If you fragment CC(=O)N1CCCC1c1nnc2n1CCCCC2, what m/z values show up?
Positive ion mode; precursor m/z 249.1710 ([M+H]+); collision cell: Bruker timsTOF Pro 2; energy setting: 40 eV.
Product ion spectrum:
m/z 70.066 intensiteit 17 "C4H8N+"; m/z 83.048 intensiteit 4 "C5H7O+"; m/z 96.056 intensiteit 16 "C4H6N3+"; m/z 134.072 intensiteit 2 "C7H8N3+"; m/z 138.103 intensiteit 100 "C7H12N3+"; m/z 180.114 intensiteit 6; m/z 190.135 intensiteit 13 "C11H16N3+"; m/z 249.172 intensiteit 6 "C13H21N4O+"
